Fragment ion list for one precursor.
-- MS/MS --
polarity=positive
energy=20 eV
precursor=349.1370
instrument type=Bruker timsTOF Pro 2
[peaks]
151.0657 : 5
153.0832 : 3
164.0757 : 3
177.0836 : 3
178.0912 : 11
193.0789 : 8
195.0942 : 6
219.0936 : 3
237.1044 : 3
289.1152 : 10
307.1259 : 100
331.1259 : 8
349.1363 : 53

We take [M+H]+, so the intact neutral weighs 349.1370 - 1.0073 = 348.1297 Da.
Taking C18H18F2N2O3 from the 85 candidates at 10 ppm (+3.4 ppm error, RDBE 10).
Candidate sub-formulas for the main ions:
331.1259 C18H17F2N2O2+, loss of water (H2O)
307.1259 C16H17F2N2O2+, loss of C2H2O
289.1152 C16H15F2N2O+, loss of C2H4O2
151.0657 C8H8FN2+, loss of C10H11FO3
Putative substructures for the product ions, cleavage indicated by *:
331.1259 *C(COc1ccccc1F)CN1CCC(=O)Nc2cc(F)ccc21
307.1259 *CN(CC(O)COc1ccccc1F)c1ccc(F)cc1N*
Hence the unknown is c1ccc(OCC(O)CN2CCC(=O)Nc3cc(F)ccc32)c(F)c1, corresponding to C18H18F2N2O3.
